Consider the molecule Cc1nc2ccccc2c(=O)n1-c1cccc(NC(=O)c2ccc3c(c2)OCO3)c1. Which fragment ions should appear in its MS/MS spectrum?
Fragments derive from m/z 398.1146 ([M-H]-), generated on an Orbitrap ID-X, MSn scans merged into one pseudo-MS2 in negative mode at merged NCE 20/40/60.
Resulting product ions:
s over 30%: m/z 93.0344 [C6H5O-] 159.0562 [C9H7N2O-] 250.0981 [C15H12N3O-] 398.1145 [C23H16N3O4-]
m 5 to 30%: m/z 91.0185 [C6H3O-] 131.0614 [C8H7N2-] 157.0405 [C9H5N2O-] 276.0772 [C16H10N3O2-]
